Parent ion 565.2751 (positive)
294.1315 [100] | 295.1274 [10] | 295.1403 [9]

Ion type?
[2M+Na]+
Neutral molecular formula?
C14H17N5O
Fragment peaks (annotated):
294.1315 C14H17N5NaO+
Instrument:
Bruker timsTOF Pro 2
CE:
20 eV
CCS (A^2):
246.7
